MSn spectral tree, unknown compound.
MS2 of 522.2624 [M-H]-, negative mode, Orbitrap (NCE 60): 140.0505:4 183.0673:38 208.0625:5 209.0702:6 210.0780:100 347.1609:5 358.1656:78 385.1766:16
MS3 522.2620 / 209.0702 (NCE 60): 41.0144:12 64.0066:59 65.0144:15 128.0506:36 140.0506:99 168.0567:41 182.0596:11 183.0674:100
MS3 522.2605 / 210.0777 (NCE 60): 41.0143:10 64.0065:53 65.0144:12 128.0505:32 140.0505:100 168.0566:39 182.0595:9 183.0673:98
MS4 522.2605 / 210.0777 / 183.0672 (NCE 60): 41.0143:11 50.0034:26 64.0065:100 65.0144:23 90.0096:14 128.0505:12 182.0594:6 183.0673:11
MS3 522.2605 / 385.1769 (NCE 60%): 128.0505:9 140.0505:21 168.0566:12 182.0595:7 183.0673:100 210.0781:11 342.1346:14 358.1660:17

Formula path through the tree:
C30H32N7O2-, minus C19H25N2O2 gives C11H7N5-
C30H32N7O2-, minus C19H24N2O2 gives C11H8N5-, minus CHN gives C10H7N4-
C30H32N7O2-, minus C8H11NO gives C22H21N6O-
Elemental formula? C30H33N7O2. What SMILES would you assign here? C=CC(=O)N1CCCC(n2nc(-c3cccc(C(=O)Nc4ccc(C(C)C)c(C)c4)c3)c3c(N)ncnc32)C1. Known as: Discontinued See A191400.
